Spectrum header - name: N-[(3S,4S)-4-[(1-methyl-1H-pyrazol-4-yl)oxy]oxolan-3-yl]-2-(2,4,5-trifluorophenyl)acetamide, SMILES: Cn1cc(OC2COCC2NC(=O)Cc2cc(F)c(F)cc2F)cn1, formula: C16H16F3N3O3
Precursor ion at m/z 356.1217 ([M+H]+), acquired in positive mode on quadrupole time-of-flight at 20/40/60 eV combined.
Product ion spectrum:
99.056[114](C4H7N2O+) 111.056[151]
145.027[682](C7H4F3+) 149.072[159]
167.082[487] 184.109[338]
338.111[181](C16H15F3N3O2+) 356.122[1000](C16H17F3N3O3+)
Ion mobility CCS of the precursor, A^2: 171.4
